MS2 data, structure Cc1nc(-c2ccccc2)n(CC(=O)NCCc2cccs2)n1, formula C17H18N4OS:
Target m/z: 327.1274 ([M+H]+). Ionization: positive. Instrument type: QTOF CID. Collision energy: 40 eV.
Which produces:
mz <- c(77.0393, 97.0113, 104.0501, 111.0269, 123.0269, 131.0609, 160.0876, 172.0875, 200.0822, 217.1090)
h <- c(2, 6, 7, 30, 4, 11, 100, 12, 3, 3)
ion <- c("C6H5+", "C5H5S+", NA, "C6H7S+", NA, NA, "C9H10N3+", "C10H10N3+", "C11H10N3O+", "C11H13N4O+")
